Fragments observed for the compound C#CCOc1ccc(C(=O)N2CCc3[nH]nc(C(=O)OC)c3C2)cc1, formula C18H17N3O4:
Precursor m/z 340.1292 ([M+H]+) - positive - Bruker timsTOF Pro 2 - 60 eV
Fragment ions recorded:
159.0451;10 "C10H7O2+"
131.0502;41 "C9H7O+"
121.0295;100 "C7H5O2+"
120.0211;4
105.0340;4 "C7H5O+"
103.0550;44 "C8H7+"
102.0472;7 "C8H6+"
93.0342;12 "C6H5O+"
92.0265;11
77.0394;44 "C6H5+"
Collision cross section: 183.2
